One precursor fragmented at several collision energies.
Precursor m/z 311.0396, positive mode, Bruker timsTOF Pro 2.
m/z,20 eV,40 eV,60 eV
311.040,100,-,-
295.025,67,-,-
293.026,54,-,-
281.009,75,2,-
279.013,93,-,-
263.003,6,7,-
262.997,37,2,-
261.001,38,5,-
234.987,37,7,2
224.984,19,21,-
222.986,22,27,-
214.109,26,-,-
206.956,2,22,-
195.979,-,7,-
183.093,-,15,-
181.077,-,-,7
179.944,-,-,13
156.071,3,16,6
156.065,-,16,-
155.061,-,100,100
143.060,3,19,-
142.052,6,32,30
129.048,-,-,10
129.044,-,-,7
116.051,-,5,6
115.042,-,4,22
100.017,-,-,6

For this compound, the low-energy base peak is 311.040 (C13H16BrN2O2+) and the high-energy base peak is 155.061 (C10H7N2+).
Q: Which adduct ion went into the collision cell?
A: [M+H]+
Q: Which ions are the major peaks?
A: 293.026 C13H14BrN2O+, 279.013 C12H12BrN2O+, 261.001 C12H10BrN2+, 234.987 C10H8BrN2+, 222.986 C9H8BrN2+, 214.109 C13H14N2O+, 206.956 C8H4BrN2+, 183.093 C12H11N2+
Q: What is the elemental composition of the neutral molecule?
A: C13H15BrN2O2
Q: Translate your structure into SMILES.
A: COC1CC(CO)N(c2ccc(C#N)cc2Br)C1
